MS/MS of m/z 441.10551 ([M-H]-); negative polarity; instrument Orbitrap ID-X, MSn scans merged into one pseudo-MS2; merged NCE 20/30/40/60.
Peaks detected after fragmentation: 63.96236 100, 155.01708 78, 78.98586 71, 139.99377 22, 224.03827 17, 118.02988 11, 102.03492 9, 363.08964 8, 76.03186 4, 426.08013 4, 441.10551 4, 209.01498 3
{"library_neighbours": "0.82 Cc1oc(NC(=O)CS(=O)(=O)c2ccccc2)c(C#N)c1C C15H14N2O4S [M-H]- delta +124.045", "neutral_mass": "442.1111", "formula": "C21H19FN4O4S", "precursor_ion": "C21H18FN4O4S-", "neutral_losses": "CH3 (a methyl radical) to 426.08013", "smiles": "c1cc(S(C)(=O)=O)ccc1C1(C)NC(=O)N(Cc2ccn(-c3ccccc3F)n2)C1=O"}
